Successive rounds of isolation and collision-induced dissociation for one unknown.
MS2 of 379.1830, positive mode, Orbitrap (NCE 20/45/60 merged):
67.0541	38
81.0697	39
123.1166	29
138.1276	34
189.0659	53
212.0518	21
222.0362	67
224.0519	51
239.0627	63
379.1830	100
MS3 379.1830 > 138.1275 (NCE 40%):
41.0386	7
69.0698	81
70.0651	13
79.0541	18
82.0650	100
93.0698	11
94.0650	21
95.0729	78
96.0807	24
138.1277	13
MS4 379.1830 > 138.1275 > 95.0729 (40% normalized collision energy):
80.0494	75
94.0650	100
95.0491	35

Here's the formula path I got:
C20H25F2N2O3+ -(C11H9F2NO3)-> C9H16N+ -(C3H7)-> C6H9N+
ADDUCT: [M+H]+
FORMULA: C20H24F2N2O3
CLASS: Quinolines and derivatives / Quinoline carboxamides
SMILES: c12cc(OC(F)F)ccc1cc(C(=O)NC1CCC(C(C)(C)O)CC1)cn2
NAME: HPGDS inhibitor 2
